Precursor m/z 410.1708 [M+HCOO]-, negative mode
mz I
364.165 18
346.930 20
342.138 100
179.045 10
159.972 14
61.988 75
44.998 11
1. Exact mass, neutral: 365.1739
2. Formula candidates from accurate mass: C14H20FN9O2 (+0.5 ppm), C14H28FN5OS2 (+1.8 ppm), C13H27N5O5S (-1.9 ppm), C11H21F2N9O3 (-2.6 ppm), C21H23N3O3 (-3.7 ppm); 29 CHNOPSFCl formulas within 5 ppm
3. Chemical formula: C21H23N3O3
4. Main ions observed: 364.165 C21H22N3O3-
5. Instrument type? Orbitrap ID-X
6. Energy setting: 20% (normalized)
